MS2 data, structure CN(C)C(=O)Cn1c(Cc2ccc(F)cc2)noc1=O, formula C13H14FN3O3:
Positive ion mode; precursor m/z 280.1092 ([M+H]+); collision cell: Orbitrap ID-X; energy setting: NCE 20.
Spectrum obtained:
-----
(46.0650 11)
(109.0445 17)
(124.0554 9)
(135.0476 5)
(136.0555 7)
(150.0585 2)
(163.0663 100)
(191.0612 33)
(207.0563 8)
(235.0513 2)
(236.1192 5)
(280.1094 13)
-----
